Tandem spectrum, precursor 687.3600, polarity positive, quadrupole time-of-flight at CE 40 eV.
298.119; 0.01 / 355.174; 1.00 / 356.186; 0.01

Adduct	[2M+Na]+
Formula	C17H24N4O3
Fragments	355.174 C17H24N4NaO3+
Name	({5-[1-(2,5-dimethylfuran-3-carbonyl)piperidin-2-yl]-1,3,4-oxadiazol-2-yl}methyl)dimethylamine
Smiles	Cc1cc(C(=O)N2CCCCC2c2nnc(CN(C)C)o2)c(C)o1
